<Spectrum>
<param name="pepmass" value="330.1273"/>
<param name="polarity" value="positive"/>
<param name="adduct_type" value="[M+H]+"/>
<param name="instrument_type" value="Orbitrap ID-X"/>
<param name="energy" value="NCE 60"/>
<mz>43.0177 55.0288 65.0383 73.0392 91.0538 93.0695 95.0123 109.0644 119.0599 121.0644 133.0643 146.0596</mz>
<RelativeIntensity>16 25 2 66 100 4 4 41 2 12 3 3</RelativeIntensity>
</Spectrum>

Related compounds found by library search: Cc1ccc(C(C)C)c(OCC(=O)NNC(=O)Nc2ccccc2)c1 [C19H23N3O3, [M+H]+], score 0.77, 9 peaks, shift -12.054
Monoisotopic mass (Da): 329.1198
Which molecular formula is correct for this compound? C17H19N3O2S
Assign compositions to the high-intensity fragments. 133.0643 C9H9O+; 121.0644 C8H9O+; 109.0644 C7H9O+; 93.0695 C7H9+; 91.0538 C7H7+; 73.0392 C2H5N2O+; 55.0288 C2H3N2+; 43.0177 C2H3O+
In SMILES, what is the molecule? Cc1cccc(OCC(=O)NNC(=S)NCc2ccccc2)c1
